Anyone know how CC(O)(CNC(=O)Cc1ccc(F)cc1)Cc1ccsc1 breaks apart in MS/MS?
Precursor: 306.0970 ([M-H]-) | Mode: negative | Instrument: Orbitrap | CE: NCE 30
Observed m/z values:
strong (>30%): 208.078 [C11H11FNO2-] 98.024 [C4H4NO2-]
medium (5-30%): 109.046 [C7H6F-] 70.029 [C3H4NO-] 41.998 [CNO-]
weak (<5%): 97.012 [C5H5S-] 135.025 [C8H4FO-]
